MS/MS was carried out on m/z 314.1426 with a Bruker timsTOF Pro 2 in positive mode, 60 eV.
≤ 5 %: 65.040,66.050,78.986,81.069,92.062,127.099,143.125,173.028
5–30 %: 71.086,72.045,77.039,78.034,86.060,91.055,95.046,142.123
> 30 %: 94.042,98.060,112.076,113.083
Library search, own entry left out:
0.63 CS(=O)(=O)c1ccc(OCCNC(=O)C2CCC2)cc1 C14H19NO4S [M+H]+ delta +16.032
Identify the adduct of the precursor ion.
[M+H]+
Possible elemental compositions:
C14H21FN3O2P (-0.7 ppm), C15H23NO4S (+1.7 ppm), C10H18F3N5O3 (-2.7 ppm), C12H22ClF2N3O2 (-4.9 ppm), C12H21F2NO6 (+5.2 ppm); 33 CHNOPSFCl formulas within 10 ppm
Which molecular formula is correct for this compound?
C15H23NO4S
Give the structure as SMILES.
CCC(C)(C)C(=O)NCCOc1ccc(S(C)(=O)=O)cc1
